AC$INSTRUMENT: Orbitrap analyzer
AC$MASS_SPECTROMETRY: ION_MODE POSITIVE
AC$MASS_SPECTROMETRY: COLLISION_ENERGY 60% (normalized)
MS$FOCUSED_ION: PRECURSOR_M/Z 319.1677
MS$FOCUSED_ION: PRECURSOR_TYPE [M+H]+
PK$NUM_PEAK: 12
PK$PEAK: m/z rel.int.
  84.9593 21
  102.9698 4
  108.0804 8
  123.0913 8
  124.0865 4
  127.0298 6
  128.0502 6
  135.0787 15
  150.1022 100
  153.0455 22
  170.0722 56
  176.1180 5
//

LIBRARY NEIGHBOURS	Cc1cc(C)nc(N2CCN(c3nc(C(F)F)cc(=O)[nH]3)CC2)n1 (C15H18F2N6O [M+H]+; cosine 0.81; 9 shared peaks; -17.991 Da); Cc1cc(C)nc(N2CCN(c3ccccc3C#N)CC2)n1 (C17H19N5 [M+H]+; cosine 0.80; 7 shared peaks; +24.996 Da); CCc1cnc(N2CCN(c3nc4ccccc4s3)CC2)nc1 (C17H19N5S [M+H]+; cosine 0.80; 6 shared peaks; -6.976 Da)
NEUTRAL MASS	318.1604
CANDIDATE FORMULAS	C15H19FN6O (0.0 ppm), C15H27FN2S2 (+1.4 ppm), C14H23F5O2 (-4.4 ppm); 17 CHNOPSFCl formulas within 5 ppm
FORMULA	C15H19FN6O
FRAGMENTS	176.1180 C10H14N3+, 170.0722 C7H9FN3O+, 153.0455 C7H6FN2O+, 150.1022 C8H12N3+, 127.0298 C5H4FN2O+
SMILES	CCc1cnc(N2CCN(c3nc(C)c(F)c(=O)[nH]3)CC2)nc1
